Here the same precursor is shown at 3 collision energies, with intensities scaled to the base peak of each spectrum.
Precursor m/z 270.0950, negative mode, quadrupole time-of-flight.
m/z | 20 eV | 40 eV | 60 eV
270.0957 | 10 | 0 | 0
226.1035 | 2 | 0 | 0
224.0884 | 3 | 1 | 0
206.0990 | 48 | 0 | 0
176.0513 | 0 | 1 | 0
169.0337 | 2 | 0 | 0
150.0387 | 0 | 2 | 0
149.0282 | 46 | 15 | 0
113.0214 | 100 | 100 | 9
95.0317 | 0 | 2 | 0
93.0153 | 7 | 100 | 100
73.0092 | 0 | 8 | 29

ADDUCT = [M-H]-
FRAGMENTS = 206.0990 C12H13FNO-, 149.0282 C8H4FNO-, 113.0214 C6H3F2-
FORMULA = C13H15F2NO3
SMILES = CC(C)CN(CC(=O)O)C(=O)c1cc(F)ccc1F
NAME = 2-[1-(2,5-difluorophenyl)-N-(2-methylpropyl)formamido]acetic acid
